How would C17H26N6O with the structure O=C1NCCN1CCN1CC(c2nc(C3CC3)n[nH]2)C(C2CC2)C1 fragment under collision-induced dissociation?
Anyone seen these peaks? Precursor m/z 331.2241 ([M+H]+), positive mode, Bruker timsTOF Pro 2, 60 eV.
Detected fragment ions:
+++ (30-100%): 113.071
++ (5-30%): 70.029	70.065	71.061
+ (0-5%): 68.050	136.087	160.087	190.134
CCS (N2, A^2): 183.2
